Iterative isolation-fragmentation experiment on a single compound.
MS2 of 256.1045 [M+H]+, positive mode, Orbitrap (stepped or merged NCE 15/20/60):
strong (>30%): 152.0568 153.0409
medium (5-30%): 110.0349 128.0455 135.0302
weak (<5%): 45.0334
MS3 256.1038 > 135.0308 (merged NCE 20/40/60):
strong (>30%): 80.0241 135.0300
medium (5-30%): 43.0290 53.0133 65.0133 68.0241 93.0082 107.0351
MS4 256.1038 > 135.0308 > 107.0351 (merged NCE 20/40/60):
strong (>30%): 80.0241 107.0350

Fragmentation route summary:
C9H14N5O4+ -(C4H11NO3)-> C5H3N4O+ -(CO)-> C4H3N4+
Composition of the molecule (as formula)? C9H13N5O4. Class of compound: Organoheterocyclic compounds > Imidazopyrimidines > Purines and purine derivatives. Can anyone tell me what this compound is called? Ganciclovir. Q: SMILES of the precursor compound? n1c(N)[nH]c2c(ncn2COC(CO)CO)c1=O. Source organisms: Homo sapiens, Acremonium persicinum.
